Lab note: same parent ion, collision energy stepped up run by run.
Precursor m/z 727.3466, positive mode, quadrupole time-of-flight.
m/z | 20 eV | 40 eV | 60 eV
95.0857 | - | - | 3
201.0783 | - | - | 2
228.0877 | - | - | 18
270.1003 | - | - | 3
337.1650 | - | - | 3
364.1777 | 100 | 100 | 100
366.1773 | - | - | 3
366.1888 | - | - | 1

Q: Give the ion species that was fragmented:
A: [2M+H]+
Q: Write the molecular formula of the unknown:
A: C20H21N5O2
Q: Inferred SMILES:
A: O=C(CC1CC2CCC1C2)Nc1ccc(-n2ncc3c(=O)[nH]cnc32)cc1
